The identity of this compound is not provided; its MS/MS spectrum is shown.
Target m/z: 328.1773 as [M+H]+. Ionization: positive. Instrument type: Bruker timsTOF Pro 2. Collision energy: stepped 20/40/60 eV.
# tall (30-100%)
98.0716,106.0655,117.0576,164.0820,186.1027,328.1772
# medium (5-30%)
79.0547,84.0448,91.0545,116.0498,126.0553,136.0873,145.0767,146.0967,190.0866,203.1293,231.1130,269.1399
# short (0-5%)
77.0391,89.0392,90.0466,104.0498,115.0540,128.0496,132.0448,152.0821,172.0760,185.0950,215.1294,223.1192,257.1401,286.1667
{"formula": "C17H21N5O2", "smiles": "O=C(NC(c1ccccc1)c1nnc(C)n1C)C1CN(C(C)=O)C1"}
